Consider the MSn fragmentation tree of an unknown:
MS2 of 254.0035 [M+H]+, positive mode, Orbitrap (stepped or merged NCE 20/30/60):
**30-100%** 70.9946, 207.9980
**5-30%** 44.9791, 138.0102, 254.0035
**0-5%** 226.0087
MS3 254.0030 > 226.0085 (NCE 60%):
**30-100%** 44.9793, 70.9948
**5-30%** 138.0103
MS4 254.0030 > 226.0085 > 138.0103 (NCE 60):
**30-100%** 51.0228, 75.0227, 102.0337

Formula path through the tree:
C11H9ClNO2S+ -(CO)-> C10H9ClNOS+
Formula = C11H8ClNO2S
Smiles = O=C(O)Cc1csc(-c2ccccc2Cl)n1
